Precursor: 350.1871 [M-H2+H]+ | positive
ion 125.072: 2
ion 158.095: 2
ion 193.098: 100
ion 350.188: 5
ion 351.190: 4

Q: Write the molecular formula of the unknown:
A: C21H25N3O2
Q: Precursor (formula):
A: C21H24N3O2+
Q: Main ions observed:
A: 193.098 C10H13N2O2+
Q: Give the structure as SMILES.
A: CCn1ccnc1C1OCCC1C(=O)N1Cc2ccccc2C2(CC2)C1
Q: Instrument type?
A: Bruker timsTOF Pro 2
Q: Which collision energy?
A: 20 eV
Q: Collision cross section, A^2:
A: 177.7
